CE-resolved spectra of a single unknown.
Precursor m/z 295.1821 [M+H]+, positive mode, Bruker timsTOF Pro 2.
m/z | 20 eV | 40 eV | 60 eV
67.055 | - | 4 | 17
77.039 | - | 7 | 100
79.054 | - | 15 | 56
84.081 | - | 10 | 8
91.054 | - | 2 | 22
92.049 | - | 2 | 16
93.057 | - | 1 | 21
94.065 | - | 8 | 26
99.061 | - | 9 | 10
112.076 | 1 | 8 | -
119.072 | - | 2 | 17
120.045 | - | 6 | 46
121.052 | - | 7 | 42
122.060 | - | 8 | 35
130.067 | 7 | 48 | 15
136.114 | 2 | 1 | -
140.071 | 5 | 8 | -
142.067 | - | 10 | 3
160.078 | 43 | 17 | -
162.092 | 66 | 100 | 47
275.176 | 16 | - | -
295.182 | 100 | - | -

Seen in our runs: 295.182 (C16H24FN2O2+) tops the low-energy scan, 77.039 (C6H5+) tops the high-energy scan.
Composition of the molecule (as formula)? C16H23FN2O2. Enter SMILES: Cc1cc(C(=O)N2CCCC(F)(CO)C2)c(C)n1C1CC1. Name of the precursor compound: [1-(1-cyclopropyl-2,5-dimethyl-1H-pyrrole-3-carbonyl)-3-fluoropiperidin-3-yl]methanol.
